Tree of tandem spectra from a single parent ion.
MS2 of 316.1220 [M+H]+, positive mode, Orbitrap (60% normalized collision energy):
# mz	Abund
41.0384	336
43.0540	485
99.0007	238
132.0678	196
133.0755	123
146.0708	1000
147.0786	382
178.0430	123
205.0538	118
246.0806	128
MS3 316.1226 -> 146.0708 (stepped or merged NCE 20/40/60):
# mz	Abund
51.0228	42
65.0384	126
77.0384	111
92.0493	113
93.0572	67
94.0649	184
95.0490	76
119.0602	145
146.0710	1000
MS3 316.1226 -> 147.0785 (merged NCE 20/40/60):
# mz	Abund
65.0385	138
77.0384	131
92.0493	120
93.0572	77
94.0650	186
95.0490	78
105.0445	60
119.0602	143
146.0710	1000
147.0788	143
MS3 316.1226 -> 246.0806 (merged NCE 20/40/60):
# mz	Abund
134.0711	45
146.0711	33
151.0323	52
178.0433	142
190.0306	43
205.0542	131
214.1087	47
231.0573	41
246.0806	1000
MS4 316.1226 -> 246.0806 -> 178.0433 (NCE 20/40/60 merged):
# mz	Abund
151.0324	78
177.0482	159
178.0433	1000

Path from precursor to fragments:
C15H18N5OS+ -(C4H6O)-> C11H12N5S+
Q: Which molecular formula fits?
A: C15H17N5OS
Q: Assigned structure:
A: Cc1cc(-c2nn3c(C)nnc3s2)ccc1NC(=O)C(C)C
